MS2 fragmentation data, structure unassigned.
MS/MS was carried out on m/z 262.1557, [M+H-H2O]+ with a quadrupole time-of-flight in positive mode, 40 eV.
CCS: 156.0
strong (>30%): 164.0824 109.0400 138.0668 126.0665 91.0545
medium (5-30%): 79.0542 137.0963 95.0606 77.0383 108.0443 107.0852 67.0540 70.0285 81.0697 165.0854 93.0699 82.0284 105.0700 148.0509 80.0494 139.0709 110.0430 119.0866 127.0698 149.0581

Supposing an [M+H-H2O]+ ion, M works out to 262.1557 + 17.0033 = 279.1590 Da.
Formula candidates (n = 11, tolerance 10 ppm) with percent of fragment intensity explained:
C14H21N3O3 +2.5 ppm, 95%
C12H26NO4P -3.4 ppm, 61%
C9H22ClN7O +5.6 ppm, 82%
C8H22N7O2P +6.2 ppm, 77%
The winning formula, C14H21N3O3, shows a +2.5 ppm deviation and RDBE 6.
Product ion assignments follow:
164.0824 C8H10N3O+, loss of C6H10O
138.0668 C6H8N3O+, loss of C8H12O
126.0665 C5H8N3O+, loss of C9H12O
109.0400 C5H5N2O+, loss of C9H15NO
91.0545 C7H7+, loss of C7H13N3O2
Final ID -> COc1ccnc(NCC2(C3(O)CCOCC3)CC2)n1 | C14H21N3O3
